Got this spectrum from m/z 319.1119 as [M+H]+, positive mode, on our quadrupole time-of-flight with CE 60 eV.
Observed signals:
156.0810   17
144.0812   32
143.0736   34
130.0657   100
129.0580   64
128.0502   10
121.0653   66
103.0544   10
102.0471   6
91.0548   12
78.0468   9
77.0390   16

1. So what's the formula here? C16H18N2O3S
2. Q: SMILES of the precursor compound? CC1C(C)S(=O)(=O)CCN1C(=O)c1ccnc2ccccc12
